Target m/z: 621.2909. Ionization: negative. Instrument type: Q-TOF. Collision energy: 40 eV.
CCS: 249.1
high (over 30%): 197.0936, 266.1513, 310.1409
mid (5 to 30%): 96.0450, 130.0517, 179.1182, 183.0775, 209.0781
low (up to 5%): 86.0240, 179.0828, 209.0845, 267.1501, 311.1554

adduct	[2M-H]-
formula	C14H21N3O5
smiles	CC(C)(C)c1noc(CCC(=O)N2CCOCC2C(=O)O)n1
